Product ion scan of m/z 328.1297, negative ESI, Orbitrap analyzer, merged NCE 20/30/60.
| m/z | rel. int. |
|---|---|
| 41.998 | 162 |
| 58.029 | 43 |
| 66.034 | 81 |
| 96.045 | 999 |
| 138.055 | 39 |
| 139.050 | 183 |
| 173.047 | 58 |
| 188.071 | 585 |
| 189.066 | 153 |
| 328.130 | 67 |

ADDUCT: [M-H]-
NEUTRAL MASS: 329.1376
PRECURSOR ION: C17H18N3O4-
FRAGMENTS: 189.066 C10H9N2O2-; 188.071 C11H10NO2-; 173.047 C10H7NO2-; 139.050 C6H7N2O2-; 96.045 C5H6NO-; 66.034 C4H4N-; 58.029 C2H4NO-; 41.998 CNO-
DIAGNOSTIC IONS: 41.998 = cyanate
FORMULA: C17H19N3O4
RDBE: 10
GROUPS: lactam; methoxy; urea; benzene ring; furan
SMILES: COc1cccc(N2CC(NC(=O)NCc3ccco3)CC2=O)c1
